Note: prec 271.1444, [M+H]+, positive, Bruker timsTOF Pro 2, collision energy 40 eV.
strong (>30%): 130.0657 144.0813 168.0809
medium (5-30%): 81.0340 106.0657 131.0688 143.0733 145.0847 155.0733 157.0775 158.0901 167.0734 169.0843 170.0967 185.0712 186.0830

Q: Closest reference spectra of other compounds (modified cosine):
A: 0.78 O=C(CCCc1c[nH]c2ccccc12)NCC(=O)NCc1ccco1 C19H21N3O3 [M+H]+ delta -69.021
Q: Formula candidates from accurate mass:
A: C7H20FN6O2P (+0.7 ppm), C16H18N2O2 (+1.1 ppm), C11H18F4N2O (+5.9 ppm), C10H20F2N2O4 (-7.4 ppm), C11H24FO4P (-9.3 ppm); 21 CHNOPSFCl formulas within 10 ppm
Q: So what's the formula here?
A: C16H18N2O2
Q: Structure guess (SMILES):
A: c1(CN(CC(=O)NCC=C)c2ccccc2)ccco1
